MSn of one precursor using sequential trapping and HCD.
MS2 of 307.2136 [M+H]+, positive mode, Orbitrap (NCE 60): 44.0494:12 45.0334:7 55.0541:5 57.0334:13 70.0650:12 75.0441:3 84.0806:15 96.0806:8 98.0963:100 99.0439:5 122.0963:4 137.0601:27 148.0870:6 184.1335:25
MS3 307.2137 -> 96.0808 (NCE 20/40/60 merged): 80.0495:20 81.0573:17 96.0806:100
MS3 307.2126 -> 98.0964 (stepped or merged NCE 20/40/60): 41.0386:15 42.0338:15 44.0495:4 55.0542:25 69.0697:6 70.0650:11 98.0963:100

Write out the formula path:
C16H27N4O2+ -(C10H17N3O2)-> C6H10N+
C16H27N4O2+ -(C10H15N3O2)-> C6H12N+
- Give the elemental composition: C16H26N4O2
- Top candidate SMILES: Cc1cnc(N(C)C2CCCN(CC3COCCO3)C2)nc1
